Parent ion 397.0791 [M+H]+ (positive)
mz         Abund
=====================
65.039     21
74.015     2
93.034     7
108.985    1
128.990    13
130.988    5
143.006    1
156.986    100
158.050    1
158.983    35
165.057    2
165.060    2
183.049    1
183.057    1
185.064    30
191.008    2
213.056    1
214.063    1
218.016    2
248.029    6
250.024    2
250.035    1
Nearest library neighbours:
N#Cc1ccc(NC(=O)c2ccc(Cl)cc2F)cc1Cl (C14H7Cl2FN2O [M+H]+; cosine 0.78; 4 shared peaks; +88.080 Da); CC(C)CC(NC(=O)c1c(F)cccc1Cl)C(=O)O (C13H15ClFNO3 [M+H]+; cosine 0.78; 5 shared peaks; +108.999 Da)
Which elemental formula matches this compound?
C18H18ClFN2O3S
Ion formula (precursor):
C18H19ClFN2O3S+
Major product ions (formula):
128.990 C6H3ClF+; 65.039 C5H5+
Anyone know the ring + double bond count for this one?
10
Give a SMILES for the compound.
O=C(Nc1ccc(S(=O)(=O)NC2CCCC2)cc1)c1ccc(Cl)cc1F
Instrument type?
Bruker timsTOF Pro 2
CE:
60 eV
Collision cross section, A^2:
197.9
